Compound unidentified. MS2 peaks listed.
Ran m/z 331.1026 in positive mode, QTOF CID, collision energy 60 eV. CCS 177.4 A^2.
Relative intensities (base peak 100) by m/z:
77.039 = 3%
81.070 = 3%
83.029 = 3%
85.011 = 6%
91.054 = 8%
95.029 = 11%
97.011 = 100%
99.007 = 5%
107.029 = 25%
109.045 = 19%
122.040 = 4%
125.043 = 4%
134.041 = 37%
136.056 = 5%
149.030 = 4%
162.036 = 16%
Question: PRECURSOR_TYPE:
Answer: [M+H]+
Question: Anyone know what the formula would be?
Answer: C16H15FN4OS
Question: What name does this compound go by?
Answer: 1-(4-fluorophenyl)-N-[2-(thiophen-3-yl)propyl]-1H-1,2,3-triazole-4-carboxamide
Question: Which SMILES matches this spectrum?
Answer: CC(CNC(=O)c1cn(-c2ccc(F)cc2)nn1)c1ccsc1
